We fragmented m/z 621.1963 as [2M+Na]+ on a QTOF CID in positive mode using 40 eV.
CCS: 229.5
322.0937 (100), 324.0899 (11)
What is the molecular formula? C13H18ClN3O3. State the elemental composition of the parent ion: C26H36Cl2N6NaO6+. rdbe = 6.
